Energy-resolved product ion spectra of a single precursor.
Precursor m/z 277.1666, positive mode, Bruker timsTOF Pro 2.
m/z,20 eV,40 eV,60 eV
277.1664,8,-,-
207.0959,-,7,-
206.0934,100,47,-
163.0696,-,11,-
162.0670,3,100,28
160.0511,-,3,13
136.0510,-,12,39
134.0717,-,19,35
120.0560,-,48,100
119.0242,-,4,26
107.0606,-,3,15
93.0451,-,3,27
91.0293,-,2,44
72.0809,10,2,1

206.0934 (C10H12N3O2+) rules the low-energy spectrum, and 120.0560 (C6H6N3+) rules the high-energy one.
Ion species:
[M+H]+
Based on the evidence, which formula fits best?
C14H20N4O2
Write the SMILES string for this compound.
CC1CN(C(=O)Nc2cccnc2N2CCOCC2)C1
What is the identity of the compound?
3-methyl-N-[2-(morpholin-4-yl)pyridin-3-yl]azetidine-1-carboxamide
